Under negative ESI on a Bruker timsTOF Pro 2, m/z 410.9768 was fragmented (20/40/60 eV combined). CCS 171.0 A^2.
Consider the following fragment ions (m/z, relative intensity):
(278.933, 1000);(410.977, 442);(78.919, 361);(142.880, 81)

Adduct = [M-H]-
Neutral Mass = 411.9841
Precursor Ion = C14H12BrN4O4S-
Diagnostic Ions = 78.919 = bromide
Formula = C14H13BrN4O4S
Smiles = COc1cc(Br)c(S(=O)(=O)Nc2ccc3[nH]nnc3c2)cc1OC
